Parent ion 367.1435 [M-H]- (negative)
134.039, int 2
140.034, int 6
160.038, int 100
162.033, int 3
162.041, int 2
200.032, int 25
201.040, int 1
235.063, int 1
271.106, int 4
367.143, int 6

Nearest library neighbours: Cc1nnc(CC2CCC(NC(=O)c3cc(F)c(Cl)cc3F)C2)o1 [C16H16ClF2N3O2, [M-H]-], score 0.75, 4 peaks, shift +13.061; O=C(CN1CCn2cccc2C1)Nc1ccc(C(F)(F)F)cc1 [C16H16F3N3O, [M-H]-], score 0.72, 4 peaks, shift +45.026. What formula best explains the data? C19H20F4N2O. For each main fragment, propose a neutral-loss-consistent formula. 160.038 C7H5F3N-. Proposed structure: CC(C)C(NCC(=O)Nc1ccccc1C(F)(F)F)c1ccc(F)cc1. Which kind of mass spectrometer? Bruker timsTOF Pro 2. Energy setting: 40 eV. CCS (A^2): 182.9.
